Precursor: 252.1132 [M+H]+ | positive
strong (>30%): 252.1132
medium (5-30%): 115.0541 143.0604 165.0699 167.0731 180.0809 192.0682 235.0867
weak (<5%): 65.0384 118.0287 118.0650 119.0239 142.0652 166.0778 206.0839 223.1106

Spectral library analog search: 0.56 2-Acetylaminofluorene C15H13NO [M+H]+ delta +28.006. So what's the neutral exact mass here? 251.1059. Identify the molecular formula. C15H13N3O. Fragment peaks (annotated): 235.0867 C15H11N2O+; 223.1106 C14H13N3+; 192.0682 C13H8N2+. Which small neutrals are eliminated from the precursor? H3N (ammonia) to 235.0867. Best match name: 4-(Furan-2-yl)-6-(4-methylphenyl)pyrimidin-2-amine. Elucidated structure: c1cc(C)ccc1-c1cc(-c2ccco2)nc(N)n1. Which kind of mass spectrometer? Orbitrap ID-X. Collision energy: stepped or merged NCE 20/60.
